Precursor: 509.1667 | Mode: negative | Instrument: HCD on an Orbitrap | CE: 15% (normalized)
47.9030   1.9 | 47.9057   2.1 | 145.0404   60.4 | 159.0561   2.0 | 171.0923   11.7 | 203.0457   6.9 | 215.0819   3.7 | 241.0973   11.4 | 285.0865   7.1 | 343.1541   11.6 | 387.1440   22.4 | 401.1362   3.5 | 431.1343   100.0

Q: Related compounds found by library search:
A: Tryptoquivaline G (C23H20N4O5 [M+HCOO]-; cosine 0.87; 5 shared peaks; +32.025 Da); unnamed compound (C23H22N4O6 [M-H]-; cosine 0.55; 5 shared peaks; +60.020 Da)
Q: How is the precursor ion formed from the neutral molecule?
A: [M+HCOO]-
Q: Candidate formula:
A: C24H24N4O6
Q: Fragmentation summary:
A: 431.1343 C23H19N4O5-, 285.0865 C15H13N2O4-, 241.0973 C14H13N2O2-, 171.0923 C11H11N2-, 145.0404 C8H5N2O-
Q: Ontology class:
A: Carboxylic acids and derivatives / Amino acids, peptides, and analogues
Q: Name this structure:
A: Tryptoquivaline R
Q: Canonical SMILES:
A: COC(=O)C(CC1(O)c2ccccc2N2C(=O)C(C)(C)N(O)C21)n1cnc2ccccc2c1=O
